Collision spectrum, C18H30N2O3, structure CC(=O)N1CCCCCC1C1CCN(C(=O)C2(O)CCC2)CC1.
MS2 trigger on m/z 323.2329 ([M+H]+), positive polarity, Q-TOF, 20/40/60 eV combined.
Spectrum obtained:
m/z 305.223[100], 323.234[84], 225.196[75], 98.097[23], 166.159[17]
Ion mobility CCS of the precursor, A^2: 171.9
